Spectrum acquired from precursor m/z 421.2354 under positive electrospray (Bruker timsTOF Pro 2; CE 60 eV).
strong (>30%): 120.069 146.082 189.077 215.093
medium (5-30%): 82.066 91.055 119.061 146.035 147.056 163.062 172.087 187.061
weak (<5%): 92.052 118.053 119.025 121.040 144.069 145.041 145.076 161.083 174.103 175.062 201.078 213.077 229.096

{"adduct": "[M+H]+", "formula": "C23H28N6O2", "smiles": "CC(C)c1noc(-c2ccnc(N3CCN(CC(=O)NCc4ccccc4)CC3)c2)n1"}
